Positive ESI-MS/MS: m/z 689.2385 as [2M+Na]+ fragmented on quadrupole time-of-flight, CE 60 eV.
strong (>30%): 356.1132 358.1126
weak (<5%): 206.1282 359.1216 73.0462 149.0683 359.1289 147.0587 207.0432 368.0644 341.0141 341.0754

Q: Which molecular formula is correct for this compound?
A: C17H20ClN3O2
Q: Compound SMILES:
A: O=C(CCOc1ccccc1Cl)N1CCCC(c2ccn[nH]2)C1
Q: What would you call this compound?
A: 3-(2-chlorophenoxy)-1-[3-(1H-pyrazol-5-yl)piperidin-1-yl]propan-1-one
